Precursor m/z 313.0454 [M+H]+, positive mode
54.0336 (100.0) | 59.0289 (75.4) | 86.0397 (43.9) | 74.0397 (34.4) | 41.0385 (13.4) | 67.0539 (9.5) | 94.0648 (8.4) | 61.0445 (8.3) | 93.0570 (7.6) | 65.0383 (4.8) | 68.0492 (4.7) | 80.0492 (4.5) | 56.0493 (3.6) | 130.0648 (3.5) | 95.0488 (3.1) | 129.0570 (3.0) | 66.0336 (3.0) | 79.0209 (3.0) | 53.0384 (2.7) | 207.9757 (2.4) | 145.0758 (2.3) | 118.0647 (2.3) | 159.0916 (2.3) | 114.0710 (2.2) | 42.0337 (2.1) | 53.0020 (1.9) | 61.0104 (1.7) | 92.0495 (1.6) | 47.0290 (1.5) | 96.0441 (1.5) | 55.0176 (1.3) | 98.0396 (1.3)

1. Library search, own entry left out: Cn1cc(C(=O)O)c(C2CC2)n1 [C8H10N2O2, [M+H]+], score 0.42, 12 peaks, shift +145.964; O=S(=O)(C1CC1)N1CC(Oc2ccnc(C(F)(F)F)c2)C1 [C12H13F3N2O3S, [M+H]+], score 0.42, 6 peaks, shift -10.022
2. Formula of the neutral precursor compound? C12H14BrFN4
3. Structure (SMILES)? FCCCNCc1cn(-c2ccccc2Br)nn1
4. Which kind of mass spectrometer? Orbitrap ID-X
5. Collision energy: NCE 60%
